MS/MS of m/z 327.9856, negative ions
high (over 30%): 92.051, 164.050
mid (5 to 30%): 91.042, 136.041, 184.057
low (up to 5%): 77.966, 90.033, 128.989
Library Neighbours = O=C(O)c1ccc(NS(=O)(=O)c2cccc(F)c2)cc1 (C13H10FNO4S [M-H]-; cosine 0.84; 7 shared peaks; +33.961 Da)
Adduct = [M-H]-
Formula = C13H9ClFNO4S
Fragments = 136.041 C7H6NO2-; 92.051 C6H6N-; 91.042 C6H5N-
Name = 3-(2-chloro-5-fluorobenzenesulfonamido)benzoic acid
Smiles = O=C(O)c1cccc(NS(=O)(=O)c2cc(F)ccc2Cl)c1
Instrument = Bruker timsTOF Pro 2
Collision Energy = 60 eV
Ccs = 164.4
